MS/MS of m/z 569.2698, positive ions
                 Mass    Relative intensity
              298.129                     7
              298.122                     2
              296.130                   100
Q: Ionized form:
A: [2M+Na]+
Q: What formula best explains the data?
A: C13H23NO3S
Q: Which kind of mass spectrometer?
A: Bruker timsTOF Pro 2
Q: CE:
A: 40 eV
Q: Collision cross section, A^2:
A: 232.3
